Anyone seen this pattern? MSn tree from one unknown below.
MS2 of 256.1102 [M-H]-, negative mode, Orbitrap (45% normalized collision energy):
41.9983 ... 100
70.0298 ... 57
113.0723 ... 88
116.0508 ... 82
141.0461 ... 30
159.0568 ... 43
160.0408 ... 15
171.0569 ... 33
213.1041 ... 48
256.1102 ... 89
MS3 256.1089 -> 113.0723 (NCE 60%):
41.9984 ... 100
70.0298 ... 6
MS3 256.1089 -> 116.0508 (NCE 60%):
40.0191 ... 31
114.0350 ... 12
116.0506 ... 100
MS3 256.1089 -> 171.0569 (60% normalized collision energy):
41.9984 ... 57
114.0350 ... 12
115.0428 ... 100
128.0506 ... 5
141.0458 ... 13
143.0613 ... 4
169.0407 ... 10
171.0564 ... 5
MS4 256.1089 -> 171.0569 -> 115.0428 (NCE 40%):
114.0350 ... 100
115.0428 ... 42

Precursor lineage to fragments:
C14H14N3O2- -(C9H5NO)-> C5H9N2O-
C14H14N3O2- -(C6H8N2O2)-> C8H6N-
C14H14N3O2- -(C4H7NO)-> C10H7N2O- -(C2H2NO)-> C8H5N-
Proposed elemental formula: C14H15N3O2. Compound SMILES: O=C(N)C1CCN(C(=O)c2ccc3[nH]ccc3c2)C1.
